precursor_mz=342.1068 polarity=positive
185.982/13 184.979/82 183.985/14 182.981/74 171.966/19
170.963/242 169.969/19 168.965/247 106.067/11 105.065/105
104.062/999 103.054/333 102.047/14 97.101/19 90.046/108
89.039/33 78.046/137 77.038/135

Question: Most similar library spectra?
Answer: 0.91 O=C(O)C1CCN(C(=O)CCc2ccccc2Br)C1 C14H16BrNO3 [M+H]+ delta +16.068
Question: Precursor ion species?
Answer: [M+H]+
Question: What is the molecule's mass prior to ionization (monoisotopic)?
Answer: 341.0990
Question: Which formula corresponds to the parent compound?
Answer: C16H24BrNO2
Question: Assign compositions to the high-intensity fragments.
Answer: 182.981 C8H8Br+, 168.965 C7H6Br+, 104.062 C8H8+, 103.054 C8H7+, 90.046 C7H6+, 89.039 C7H5+, 78.046 C6H6+, 77.038 C6H5+
Question: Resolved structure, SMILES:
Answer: CC(C)(C)CC(CO)NC(=O)CCc1ccccc1Br
Question: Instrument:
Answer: Bruker timsTOF Pro 2
Question: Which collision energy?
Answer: 60 eV
Question: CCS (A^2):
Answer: 167.8
